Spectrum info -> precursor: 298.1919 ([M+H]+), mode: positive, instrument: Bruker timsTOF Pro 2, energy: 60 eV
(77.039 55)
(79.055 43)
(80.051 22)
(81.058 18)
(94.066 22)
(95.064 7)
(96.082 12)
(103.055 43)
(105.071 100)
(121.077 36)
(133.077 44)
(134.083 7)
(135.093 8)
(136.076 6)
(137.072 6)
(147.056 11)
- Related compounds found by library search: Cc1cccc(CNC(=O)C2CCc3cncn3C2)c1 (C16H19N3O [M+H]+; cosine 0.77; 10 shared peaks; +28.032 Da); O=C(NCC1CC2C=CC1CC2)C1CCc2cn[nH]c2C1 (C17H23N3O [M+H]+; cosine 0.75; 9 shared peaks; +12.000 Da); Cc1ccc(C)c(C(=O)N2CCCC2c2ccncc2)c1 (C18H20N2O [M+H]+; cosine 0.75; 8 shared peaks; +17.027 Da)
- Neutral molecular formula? C18H23N3O
- Index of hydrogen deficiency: 9
- Which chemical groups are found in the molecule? amide; benzene ring; pyrimidine
- Output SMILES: Cc1ncc(C(=O)N(C)C(C)c2ccccc2)c(C(C)C)n1
